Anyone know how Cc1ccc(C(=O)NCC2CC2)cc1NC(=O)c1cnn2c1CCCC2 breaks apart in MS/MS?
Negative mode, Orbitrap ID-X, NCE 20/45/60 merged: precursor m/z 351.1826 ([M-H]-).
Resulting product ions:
351.1828  100 = C20H23N4O2-
121.0767  63 = C7H9N2-
119.0612  26 = C7H7N2-
203.1184  20 = C12H15N2O-
229.0975  13 = C13H13N2O2-
106.0659  10 = C7H8N-
132.0452  10 = C8H6NO-
41.9982  9 = CNO-
